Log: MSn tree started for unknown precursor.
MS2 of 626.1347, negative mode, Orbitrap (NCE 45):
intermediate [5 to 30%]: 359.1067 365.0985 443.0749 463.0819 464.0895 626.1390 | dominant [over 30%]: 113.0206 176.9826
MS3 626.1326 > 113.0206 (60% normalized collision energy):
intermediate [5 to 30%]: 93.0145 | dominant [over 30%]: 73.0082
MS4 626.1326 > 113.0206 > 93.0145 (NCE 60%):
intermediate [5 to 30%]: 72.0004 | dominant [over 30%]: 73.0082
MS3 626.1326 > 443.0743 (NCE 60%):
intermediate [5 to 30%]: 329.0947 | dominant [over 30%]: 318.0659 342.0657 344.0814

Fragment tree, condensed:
C29H26F2N5O5S2- -(C23H23N5O5S2)-> C6H3F2- -(FH)-> C6H2F-
Adduct: [M-H]-
Formula: C29H27F2N5O5S2
Smiles: COc1ncc(-c2ccc3nccc(C#CCN4CCN(S(C)(=O)=O)CC4)c3c2)cc1NS(=O)(=O)c1ccc(F)cc1F
